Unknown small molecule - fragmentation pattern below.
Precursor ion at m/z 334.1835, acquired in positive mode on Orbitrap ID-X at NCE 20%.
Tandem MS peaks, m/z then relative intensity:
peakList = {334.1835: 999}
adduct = [M+H]+
neutral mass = 333.1765
formula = C17H21F2N5
smiles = CCNc1nccc(N2CCN(Cc3ccc(F)cc3F)CC2)n1
